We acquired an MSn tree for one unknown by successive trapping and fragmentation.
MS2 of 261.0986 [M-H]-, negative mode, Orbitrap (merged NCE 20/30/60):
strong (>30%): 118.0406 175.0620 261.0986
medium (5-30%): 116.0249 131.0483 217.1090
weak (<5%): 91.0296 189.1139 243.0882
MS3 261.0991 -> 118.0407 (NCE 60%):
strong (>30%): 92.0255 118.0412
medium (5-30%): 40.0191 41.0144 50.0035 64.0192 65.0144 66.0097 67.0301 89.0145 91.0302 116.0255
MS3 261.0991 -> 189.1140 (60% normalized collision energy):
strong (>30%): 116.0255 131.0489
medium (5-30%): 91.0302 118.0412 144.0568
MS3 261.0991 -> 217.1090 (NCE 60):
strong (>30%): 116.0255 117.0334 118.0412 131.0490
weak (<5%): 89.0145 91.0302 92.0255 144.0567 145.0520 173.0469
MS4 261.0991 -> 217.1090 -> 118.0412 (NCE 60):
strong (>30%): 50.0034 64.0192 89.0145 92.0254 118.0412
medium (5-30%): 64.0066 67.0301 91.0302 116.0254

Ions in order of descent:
C12H13N4O3- -(C6H9NO3)-> C6H4N3-
C12H13N4O3- -(C2O3)-> C10H13N4-
C12H13N4O3- -(CO2)-> C11H13N4O- -(C5H9NO)-> C6H4N3-
- Anyone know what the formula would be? C12H14N4O3
- Proposed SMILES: CN(CCCC(=O)O)C(=O)c1ncnc2[nH]ccc12
- Give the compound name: 4-[methyl(7H-pyrrolo[2,3-d]pyrimidine-4-carbonyl)amino]butanoic acid
